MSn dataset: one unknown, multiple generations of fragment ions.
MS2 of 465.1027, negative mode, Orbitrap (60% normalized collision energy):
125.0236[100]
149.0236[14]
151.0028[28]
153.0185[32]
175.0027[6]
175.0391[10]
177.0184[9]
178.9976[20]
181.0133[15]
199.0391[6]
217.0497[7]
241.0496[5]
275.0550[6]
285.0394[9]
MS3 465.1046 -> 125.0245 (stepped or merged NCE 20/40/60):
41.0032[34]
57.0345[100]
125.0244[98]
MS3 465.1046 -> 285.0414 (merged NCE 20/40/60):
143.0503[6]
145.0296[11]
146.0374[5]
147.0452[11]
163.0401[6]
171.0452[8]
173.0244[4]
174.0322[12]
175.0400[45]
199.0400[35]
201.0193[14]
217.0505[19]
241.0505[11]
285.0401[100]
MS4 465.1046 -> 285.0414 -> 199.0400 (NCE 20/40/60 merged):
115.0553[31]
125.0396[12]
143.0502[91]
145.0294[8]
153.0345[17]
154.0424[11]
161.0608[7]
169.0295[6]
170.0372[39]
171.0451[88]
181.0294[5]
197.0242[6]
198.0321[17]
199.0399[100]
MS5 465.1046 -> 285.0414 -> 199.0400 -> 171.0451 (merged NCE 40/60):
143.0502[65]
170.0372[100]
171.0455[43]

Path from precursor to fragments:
C21H21O12- -(C15H16O9)-> C6H5O3-
C21H21O12- -(C6H12O6)-> C15H9O6- -(C3H2O3)-> C12H7O3- -(CO)-> C11H7O2-
By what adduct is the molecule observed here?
[M-H]-
Formula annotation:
C21H22O12
Assign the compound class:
Phenylpropanoids and polyketides / Flavonoids
Proposed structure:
O=C1c2c(O)cc(OC3OC(CO)C(O)C(O)C3O)cc2OC(c2ccc(O)c(O)c2)C1O
What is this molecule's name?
Taxifolin 7-glucoside
